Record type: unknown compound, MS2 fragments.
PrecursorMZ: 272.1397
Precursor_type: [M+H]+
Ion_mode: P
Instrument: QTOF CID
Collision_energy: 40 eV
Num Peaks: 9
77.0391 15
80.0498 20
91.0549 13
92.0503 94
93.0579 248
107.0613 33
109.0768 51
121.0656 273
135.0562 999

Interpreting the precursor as [M+H]+ gives M = 272.1397 - 1.0073, i.e. 271.1324 Da.
Candidates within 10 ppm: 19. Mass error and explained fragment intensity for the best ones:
C8H17N9S -1.3 ppm, 100%
C15H17N3O2 +1.3 ppm, 100%
C12H18FN3O3 -2.9 ppm, 100%
C10H18ClN7 +4.4 ppm, 100%
Peak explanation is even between C15H17N3O2 and C8H17N9S. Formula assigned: C15H17N3O2 (+1.3 ppm, RDBE 9).
Going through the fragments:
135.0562 C7H7N2O+, loss of C8H11NO
121.0656 C8H9O+, loss of C7H9N3O; methoxybenzyl
109.0768 C6H9N2+, loss of C9H9NO2
93.0579 C6H7N+, loss of C9H11N2O2
92.0503 C6H6N+, loss of C9H12N2O2
Substructure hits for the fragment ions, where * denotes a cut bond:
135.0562 *C(=O)NCc1cccnc1
121.0656 *Cc1ccc(OC)cc1
109.0768 *NCc1cccnc1
93.0579 *Cc1cccnc1
Confirmed: COc1ccc(CNC(=O)NCc2cccnc2)cc1 (C15H17N3O2).
